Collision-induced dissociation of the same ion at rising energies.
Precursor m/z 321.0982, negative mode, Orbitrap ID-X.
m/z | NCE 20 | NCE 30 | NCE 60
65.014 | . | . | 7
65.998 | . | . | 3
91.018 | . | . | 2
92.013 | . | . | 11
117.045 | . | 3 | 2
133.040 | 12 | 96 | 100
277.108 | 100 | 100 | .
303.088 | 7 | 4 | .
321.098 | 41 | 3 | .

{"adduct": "[M-H]-", "fragments": "277.108 C16H13N4O-", "formula": "C17H14N4O3", "smiles": "O=C(O)c1ccccc1Nc1ccnc(Nc2cccc(O)c2)n1", "name": "4-anilinopyrimidine 8c"}
